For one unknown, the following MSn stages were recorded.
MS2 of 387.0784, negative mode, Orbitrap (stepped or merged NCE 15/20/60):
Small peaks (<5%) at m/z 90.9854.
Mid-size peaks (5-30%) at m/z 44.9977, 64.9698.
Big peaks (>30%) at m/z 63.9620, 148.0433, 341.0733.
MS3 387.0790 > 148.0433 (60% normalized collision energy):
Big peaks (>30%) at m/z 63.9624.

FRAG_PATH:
C16H20ClN2O5S- -(C11H10ClNO3)-> C5H10NO2S-
{"adduct": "[M+HCOO]-", "formula": "C15H19ClN2O3S", "smiles": "O=C(NC1CCc2c(Cl)cccc21)N1CCCS(=O)(=O)CC1"}
